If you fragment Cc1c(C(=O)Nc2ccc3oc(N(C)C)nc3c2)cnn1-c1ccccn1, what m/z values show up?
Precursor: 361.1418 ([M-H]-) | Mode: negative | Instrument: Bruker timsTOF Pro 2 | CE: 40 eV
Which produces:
tall, over 30%: 161.0574 158.0721 [C9H8N3-] 93.0460 [C5H5N2-] | medium, 5 to 30%: 184.0536 [C10H6N3O-] 176.0818 [C9H10N3O-] 146.0371 117.0449 [C7H5N2-]
Ion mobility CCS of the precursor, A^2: 199.7
